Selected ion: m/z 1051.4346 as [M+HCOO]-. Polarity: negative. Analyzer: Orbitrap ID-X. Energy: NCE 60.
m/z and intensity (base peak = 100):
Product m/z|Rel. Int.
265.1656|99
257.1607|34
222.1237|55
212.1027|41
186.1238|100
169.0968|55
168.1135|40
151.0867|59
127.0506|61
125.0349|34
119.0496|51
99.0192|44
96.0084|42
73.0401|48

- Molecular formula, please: C43H66N12O12S2
- Chemical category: Amino acids, peptides, and analogues
- Top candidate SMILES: CCC(C)C1NC(=O)C(Cc2ccc(O)cc2)NC(=O)C(N)CSSCC(C(=O)N2CCCC2C(=O)NC(CC(C)C)C(=O)NCC(N)=O)NC(=O)C(CC(N)=O)NC(=O)C(CCC(N)=O)NC1=O
- Can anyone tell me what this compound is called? oxystin
- Taxonomic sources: Oxystelma esculentum
